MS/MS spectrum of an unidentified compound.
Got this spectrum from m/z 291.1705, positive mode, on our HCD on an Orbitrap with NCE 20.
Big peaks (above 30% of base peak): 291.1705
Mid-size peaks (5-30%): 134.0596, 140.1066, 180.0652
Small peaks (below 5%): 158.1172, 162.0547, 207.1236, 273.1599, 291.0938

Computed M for [M+H]+: 291.1705 - 1.0073 = 290.1632
Filtering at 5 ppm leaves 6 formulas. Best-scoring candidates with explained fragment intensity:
C16H22N2O3 +0.6 ppm, 90%
C14H24F2N2S +1.4 ppm, 31%
C13H23FN2O4 -3.3 ppm, 27%
Alternative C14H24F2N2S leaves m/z 134.0596 unexplained; C16H22N2O3 annotates it as C8H8NO+.
best_formula=C16H22N2O3 ppm_error=+0.6 rdbe=7
Working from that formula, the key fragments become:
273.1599 C16H21N2O2+, loss of water (H2O)
140.1066 C8H14NO+, loss of C8H9NO2
134.0596 C8H8NO+, loss of C8H15NO2
Result: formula C16H22N2O3, SMILES O=C(O)CCC1CCCN(C(=O)CCc2cccnc2)C1
Stereochemistry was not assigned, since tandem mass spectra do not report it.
